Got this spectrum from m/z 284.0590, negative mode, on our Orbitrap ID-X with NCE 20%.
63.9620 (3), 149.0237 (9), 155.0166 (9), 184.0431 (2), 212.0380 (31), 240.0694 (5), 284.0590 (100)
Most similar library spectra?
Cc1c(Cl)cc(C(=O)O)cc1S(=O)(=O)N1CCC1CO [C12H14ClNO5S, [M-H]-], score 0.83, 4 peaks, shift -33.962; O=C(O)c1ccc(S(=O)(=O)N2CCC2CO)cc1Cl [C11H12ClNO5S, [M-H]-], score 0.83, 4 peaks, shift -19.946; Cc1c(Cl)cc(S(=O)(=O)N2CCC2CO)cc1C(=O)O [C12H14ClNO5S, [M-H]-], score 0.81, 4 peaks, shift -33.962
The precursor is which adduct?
[M-H]-
Exact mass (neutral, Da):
285.0671
Which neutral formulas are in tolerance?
C14H12N3O2P (-1.5 ppm), C10H12ClF4N3 (+2.4 ppm), C12H15NO5S (-2.9 ppm), C10H9F2N5O3 (-3.8 ppm); 16 CHNOPSFCl formulas within 5 ppm
What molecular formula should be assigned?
C12H15NO5S
Major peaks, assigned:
240.0694 C11H14NO3S-, 212.0380 C9H10NO3S-, 155.0166 C7H7O2S-
What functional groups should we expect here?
carboxylic acid; alcohol; sulfonamide; benzene ring; pyrrolidine
Please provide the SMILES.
c1ccc(C(=O)O)cc1CS(=O)(=O)N1CCC(O)C1
